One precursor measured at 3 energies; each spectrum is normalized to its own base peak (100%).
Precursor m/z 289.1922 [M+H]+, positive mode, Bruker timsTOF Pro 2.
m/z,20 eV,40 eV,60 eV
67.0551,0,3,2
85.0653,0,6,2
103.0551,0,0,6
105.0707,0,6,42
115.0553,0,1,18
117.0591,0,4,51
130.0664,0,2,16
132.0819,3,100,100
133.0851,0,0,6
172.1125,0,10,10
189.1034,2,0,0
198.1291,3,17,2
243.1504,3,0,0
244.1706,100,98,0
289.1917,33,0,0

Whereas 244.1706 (C16H22NO+) is the most intense fragment under gentle conditions, 132.0819 (C9H10N+) prevails under harsh ones.
Major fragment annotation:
244.1706 C16H22NO+, 198.1291 C14H16N+, 172.1125 C12H14N+, 132.0819 C9H10N+, 130.0664 C9H8N+, 117.0591 C8H7N+, 115.0553 C9H7+, 105.0707 C8H9+
Provide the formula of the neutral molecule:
C17H24N2O2
What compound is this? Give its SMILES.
CCOC1CC(CN2CCc3ccccc3C2C(N)=O)C1
